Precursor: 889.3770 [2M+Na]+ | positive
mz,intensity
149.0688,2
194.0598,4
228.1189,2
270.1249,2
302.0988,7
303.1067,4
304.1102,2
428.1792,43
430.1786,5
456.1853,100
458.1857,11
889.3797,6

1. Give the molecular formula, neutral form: C21H28FN5O2S
2. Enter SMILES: O=C(CSc1nnnn1CC1CCCO1)N(Cc1ccc(F)cc1)C1CCCCC1
3. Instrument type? Bruker timsTOF Pro 2
4. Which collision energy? stepped 20/40/60 eV
5. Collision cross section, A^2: 287.9
